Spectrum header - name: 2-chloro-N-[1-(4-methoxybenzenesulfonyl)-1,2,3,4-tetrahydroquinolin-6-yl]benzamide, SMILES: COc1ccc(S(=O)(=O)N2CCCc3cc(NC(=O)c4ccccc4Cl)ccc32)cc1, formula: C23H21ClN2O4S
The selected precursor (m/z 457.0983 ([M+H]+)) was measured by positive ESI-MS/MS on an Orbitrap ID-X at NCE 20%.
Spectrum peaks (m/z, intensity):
above 30% of base peak: [285.0789 [C16H14ClN2O+]]
5-30%: [138.9943 [C7H4ClO+] 286.0862]
below 5%: [396.9998 457.0983 [C23H22ClN2O4S+]]
